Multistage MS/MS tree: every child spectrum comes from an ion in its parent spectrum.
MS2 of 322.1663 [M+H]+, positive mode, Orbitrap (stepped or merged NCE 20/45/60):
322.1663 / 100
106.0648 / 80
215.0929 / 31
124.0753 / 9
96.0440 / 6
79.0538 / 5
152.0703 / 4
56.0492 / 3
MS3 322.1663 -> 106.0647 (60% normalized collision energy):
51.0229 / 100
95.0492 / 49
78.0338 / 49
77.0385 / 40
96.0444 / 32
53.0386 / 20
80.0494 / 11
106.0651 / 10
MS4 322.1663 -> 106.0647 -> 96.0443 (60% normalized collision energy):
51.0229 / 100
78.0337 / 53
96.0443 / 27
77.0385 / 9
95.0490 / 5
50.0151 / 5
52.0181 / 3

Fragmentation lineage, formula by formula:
C18H20N5O+ -(C11H12N4O)-> C7H8N+
Formula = C18H19N5O
Smiles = CCc1cccnc1C(=O)Nc1cccc(-c2nnc(C)n2C)c1
